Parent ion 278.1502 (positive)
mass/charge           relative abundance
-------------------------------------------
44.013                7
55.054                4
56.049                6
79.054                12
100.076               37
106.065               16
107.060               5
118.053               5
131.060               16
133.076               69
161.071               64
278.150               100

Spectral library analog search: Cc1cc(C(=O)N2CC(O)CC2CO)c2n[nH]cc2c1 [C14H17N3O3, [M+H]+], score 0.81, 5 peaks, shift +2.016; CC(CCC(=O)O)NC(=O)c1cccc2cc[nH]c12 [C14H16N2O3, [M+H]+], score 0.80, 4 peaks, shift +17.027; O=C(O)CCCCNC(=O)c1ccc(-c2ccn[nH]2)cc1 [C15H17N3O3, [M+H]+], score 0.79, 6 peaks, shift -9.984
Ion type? [M+H]+
Suggest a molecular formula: C14H19N3O3
Which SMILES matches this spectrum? O=C(O)CCCCNC(=O)C1CCc2ncncc2C1
Which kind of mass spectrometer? Orbitrap ID-X, MSn scans merged into one pseudo-MS2
CE: stepped or merged NCE 15/20/40/60
